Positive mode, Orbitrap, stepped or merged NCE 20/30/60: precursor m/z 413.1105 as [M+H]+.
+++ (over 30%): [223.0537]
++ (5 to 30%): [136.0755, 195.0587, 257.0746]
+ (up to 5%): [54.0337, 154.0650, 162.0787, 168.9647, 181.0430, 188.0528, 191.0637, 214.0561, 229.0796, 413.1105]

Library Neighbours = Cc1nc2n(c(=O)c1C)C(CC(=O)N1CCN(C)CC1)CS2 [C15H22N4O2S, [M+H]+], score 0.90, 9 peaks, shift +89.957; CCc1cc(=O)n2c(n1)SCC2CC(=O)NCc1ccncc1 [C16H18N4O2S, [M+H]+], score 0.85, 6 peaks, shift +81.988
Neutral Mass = 412.1028
Candidate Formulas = C20H20N4O2S2 (+1.1 ppm), C17H16ClF3N6O (+1.5 ppm), C17H24ClF3N2S2 (+2.6 ppm), C15H12F4N8O2 (+3.1 ppm), C14H22FN2O9P (-3.6 ppm); 122 CHNOPSFCl formulas within 5 ppm
Formula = C20H20N4O2S2
Precursor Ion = C20H21N4O2S2+
Smiles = Cc1nc(-c2ccccc2NC(=O)CC2CSc3nc(C)c(C)c(=O)n32)cs1
